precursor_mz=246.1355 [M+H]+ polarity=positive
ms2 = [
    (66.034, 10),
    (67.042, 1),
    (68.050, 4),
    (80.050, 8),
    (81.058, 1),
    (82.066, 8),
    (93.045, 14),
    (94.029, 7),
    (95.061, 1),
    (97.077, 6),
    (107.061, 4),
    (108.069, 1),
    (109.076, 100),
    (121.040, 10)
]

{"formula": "C12H15N5O", "precursor_ion": "C12H16N5O+", "smiles": "Cc1ncncc1C(=O)NCc1cnn(C)c1C", "instrument": "Bruker timsTOF Pro 2", "collision_energy": "60 eV", "ccs": "163.3"}
